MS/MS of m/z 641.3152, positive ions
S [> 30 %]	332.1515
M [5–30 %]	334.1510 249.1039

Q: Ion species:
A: [2M+Na]+
Q: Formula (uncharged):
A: C14H23N5OS
Q: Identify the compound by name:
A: N-cyclohexyl-2-{[(1-cyclopropyl-1H-1,2,3,4-tetrazol-5-yl)methyl]sulfanyl}propanamide
Q: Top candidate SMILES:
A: CC(SCc1nnnn1C1CC1)C(=O)NC1CCCCC1
Q: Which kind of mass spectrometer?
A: Bruker timsTOF Pro 2
Q: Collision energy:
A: 20/40/60 eV combined
Q: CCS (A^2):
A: 257.0
